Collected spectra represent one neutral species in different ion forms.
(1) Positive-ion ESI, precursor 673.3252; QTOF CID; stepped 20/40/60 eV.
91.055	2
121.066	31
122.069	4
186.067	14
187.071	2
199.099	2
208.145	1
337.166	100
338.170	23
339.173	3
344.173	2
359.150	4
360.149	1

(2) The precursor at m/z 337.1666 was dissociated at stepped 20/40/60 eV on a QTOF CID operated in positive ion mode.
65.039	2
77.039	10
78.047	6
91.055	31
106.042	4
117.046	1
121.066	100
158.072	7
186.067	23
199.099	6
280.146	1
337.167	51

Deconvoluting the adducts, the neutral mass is 336.1590 from 673.3252 as [2M+H]+; 336.1593 from 337.1666 as [M+H]+.
formula: C19H20N4O2
fragments: from the [M+H]+ precursor, 186.067 C10H8N3O+, 158.072 C9H8N3+, 121.066 C8H9O+, 91.055 C7H7+, 77.039 C6H5+
smiles: COc1cccc(CN(C)C(=O)c2ccc(-c3ncn(C)n3)cc2)c1
